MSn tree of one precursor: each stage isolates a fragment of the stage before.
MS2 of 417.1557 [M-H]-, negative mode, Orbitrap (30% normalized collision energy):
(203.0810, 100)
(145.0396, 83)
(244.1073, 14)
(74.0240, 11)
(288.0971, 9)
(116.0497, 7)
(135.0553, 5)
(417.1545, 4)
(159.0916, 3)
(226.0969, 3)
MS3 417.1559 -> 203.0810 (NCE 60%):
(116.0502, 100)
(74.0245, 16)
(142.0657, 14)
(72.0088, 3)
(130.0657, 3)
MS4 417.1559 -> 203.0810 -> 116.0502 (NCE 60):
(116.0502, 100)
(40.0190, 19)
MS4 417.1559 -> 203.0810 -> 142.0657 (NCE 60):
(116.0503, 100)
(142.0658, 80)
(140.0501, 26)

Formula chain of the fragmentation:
C23H21N4O4- -(C12H10N2O2)-> C11H11N2O2- -(C3H5NO2)-> C8H6N-
C23H21N4O4- -(C12H10N2O2)-> C11H11N2O2- -(CH3NO2)-> C10H8N-
{"formula": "C23H22N4O4", "smiles": "c1nc2ccccc2c(=O)n1CCCC(=O)NC(Cc1c[nH]c2ccccc12)C(=O)O"}
